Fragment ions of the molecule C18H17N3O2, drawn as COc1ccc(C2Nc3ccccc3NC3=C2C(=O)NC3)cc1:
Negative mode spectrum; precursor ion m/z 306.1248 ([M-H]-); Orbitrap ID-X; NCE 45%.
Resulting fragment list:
MID at m/z 119.0495 [C8H7O-],142.0401 [C8H4N3-],146.0714 [C8H8N3-],147.0557,176.0707,248.0940 [C16H12N2O-],249.1021 [C16H13N2O-],290.0920 [C17H12N3O2-],306.1232 [C18H16N3O2-].
HIGH at m/z 41.9980 [CNO-],117.0451 [C7H5N2-],144.0559 [C8H6N3-],198.0661 [C11H8N3O-],233.0709 [C15H9N2O-],234.0786 [C15H10N2O-],247.0866 [C16H11N2O-].
